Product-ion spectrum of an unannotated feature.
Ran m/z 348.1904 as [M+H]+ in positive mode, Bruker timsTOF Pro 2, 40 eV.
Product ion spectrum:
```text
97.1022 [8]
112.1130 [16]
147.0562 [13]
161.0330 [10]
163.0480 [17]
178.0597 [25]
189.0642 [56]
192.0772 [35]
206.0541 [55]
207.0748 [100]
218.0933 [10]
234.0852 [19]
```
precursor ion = C16H25F3N3O2+
fragments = 234.0852 C9H11F3N3O+; 207.0748 C8H10F3N2O+; 206.0541 C7H7F3N3O+; 189.0642 C8H8F3N2+; 178.0597 C6H7F3N3+; 163.0480 C6H6F3N2+; 161.0330 C6H4F3N2+; 112.1130 C7H14N+
formula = C16H24F3N3O2
smiles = CC1CCCC(C)N1C(=O)Cn1cc(CCCO)c(C(F)(F)F)n1
name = 1-(2,6-dimethylpiperidin-1-yl)-2-[4-(3-hydroxypropyl)-3-(trifluoromethyl)-1H-pyrazol-1-yl]ethan-1-one
